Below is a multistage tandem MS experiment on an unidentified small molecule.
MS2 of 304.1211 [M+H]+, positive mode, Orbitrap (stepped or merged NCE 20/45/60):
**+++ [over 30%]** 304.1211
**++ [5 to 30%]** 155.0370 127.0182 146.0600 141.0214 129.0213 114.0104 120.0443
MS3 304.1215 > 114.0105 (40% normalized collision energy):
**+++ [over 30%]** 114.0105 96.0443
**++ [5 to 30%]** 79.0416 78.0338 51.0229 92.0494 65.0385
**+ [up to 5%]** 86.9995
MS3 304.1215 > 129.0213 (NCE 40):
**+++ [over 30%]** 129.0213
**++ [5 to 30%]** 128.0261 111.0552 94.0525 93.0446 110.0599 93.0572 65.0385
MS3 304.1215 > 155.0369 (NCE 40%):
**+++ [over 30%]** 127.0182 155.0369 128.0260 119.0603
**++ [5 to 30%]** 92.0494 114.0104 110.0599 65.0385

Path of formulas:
C16H19ClN3O+ -(C11H14N2O)-> C5H5ClN+
C16H19ClN3O+ -(C11H13NO)-> C5H6ClN2+
C16H19ClN3O+ -(C9H11NO)-> C7H8ClN2+
What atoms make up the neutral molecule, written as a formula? C16H18ClN3O. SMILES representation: COc1ccccc1N1CCN(c2ccncc2Cl)CC1.
